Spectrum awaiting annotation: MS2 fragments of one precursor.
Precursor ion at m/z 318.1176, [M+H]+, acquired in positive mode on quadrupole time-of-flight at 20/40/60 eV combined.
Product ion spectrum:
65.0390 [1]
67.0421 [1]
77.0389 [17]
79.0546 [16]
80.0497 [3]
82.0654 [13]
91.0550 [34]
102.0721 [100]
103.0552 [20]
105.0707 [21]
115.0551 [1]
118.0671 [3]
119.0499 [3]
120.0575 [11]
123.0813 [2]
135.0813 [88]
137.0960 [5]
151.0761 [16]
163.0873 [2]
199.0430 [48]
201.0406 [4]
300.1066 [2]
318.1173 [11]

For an [M+H]+ ion, the uncharged species has mass 318.1176 - 1.0073 = 317.1103 Da.
At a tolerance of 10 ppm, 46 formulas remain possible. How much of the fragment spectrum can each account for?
C13H18F2N3O2P -0.5 ppm, 100%
C12H14F3N5O2 +1.1 ppm, 99%
C14H20FNO4S +1.9 ppm, 100%
C15H13F2N5O +4.8 ppm, 100%
C12H17F2N5OS -5.9 ppm, 100%
Coverage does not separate C14H20FNO4S from C15H13F2N5O; the formula is C14H20FNO4S (+1.9 ppm, RDBE 5).
Interpreting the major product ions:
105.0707 C5H10FO+, loss of C9H11NO3S
103.0552 C5H8FO+, loss of C9H13NO3S
102.0721 C5H9FN+, loss of C9H12O4S
91.0550 C4H8FO+, loss of C10H13NO3S
77.0389 C6H5+, loss of C8H16FNO4S; phenyl
Fragment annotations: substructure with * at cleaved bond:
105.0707 *CC(F)CC(*)CO
103.0552 *CC(F)CC(*)CO
102.0721 *CC1CC(F)CN1*
91.0550 *C(F)CC(*)CO
Structure: COc1cc(C)c(S(=O)(=O)N2CC(F)CC2CO)cc1C (C14H20FNO4S).
